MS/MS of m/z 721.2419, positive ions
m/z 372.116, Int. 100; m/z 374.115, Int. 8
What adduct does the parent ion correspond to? [2M+Na]+. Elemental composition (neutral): C17H20FN3O2S. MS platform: Bruker timsTOF Pro 2. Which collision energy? 40 eV. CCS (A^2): 255.7.
